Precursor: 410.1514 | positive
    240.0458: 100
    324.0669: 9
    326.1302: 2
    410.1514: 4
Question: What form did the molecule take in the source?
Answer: [M+H]+
Question: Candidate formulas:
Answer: C22H20FN3O4 (+0.8 ppm), C14H30ClF2N3O2S2 (+1.3 ppm), C10H29ClN7O4PS (+3.3 ppm), C12H26F2N3O8P (+3.8 ppm); 76 CHNOPSFCl formulas within 5 ppm
Question: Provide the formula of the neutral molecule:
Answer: C22H20FN3O4
Question: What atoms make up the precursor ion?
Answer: C22H21FN3O4+
Question: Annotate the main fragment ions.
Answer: 240.0458 C14H7FNO2+
Question: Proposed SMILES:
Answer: c1(C(=O)N2CCN(C(=O)C3(O)CC3)CC2)ccc(-c2nc3ccc(F)cc3o2)cc1
Question: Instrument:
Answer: Orbitrap ID-X
Question: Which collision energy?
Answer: 20% (normalized)
